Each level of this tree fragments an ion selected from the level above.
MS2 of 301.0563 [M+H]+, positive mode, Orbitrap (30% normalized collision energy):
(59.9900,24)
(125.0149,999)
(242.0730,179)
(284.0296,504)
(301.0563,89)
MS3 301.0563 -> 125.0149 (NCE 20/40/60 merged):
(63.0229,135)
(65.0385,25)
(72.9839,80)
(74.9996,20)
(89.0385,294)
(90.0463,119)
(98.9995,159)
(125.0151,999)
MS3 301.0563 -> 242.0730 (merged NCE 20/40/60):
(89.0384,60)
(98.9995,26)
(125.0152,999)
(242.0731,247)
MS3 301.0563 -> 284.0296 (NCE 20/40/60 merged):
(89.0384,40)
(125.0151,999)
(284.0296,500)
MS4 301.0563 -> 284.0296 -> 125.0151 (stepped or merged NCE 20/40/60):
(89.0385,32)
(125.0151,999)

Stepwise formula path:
C16H14ClN2S+ -(C9H8N2S)-> C7H6Cl+
C16H14ClN2S+ -(CHNS)-> C15H13ClN+
C16H14ClN2S+ -(H3N)-> C16H11ClNS+ -(C9H5NS)-> C7H6Cl+
Q: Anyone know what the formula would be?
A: C16H13ClN2S
Q: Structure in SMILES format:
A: NC(=S)c1cn(Cc2ccc(Cl)cc2)c2ccccc12
Q: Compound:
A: 1-(4-chlorobenzyl)-1H-indole-3-carbothioamide
